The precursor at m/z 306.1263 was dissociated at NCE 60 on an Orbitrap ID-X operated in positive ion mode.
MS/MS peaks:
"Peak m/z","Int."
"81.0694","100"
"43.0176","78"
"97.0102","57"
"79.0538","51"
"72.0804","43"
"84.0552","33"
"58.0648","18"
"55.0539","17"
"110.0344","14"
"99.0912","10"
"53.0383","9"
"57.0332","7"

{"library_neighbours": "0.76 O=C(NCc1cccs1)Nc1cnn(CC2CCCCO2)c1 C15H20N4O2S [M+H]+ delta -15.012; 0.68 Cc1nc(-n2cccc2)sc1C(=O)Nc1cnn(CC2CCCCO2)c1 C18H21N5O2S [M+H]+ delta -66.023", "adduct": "[M+H]+", "formula": "C15H19N3O2S", "fragments": "97.0102 C5H5S+; 81.0694 C6H9+; 43.0176 C2H3O+", "smiles": "O=C(Cc1ccsc1)Nc1cnn(CC2CCCCO2)c1"}
